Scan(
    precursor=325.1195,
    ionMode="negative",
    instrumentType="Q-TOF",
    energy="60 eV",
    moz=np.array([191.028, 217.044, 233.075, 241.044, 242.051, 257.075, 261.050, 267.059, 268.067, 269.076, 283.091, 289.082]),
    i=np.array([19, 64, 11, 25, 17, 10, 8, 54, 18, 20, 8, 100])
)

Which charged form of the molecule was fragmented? [M-H]-
Formula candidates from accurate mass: C16H20F2N2OS (+1.0 ppm), C17H23ClO4 (-5.2 ppm), C15H28Cl2OS (+9.2 ppm); 58 CHNOPSFCl formulas within 10 ppm
Which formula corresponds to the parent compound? C16H20F2N2OS
Molecular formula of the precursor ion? C16H19F2N2OS-
Note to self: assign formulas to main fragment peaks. 289.082 C15H14FN2OS-; 269.076 C15H13N2OS-; 261.050 C13H10FN2OS-; 257.075 C14H13N2OS-; 242.051 C13H10N2OS-; 233.075 C12H13N2OS-; 217.044 C11H9N2OS-; 191.028 C9H7N2OS-
What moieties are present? thiophene, pyrimidine
Proposed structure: CC(C)(C)c1cc2c(=O)[nH]c(C3CCCC(F)(F)C3)nc2s1
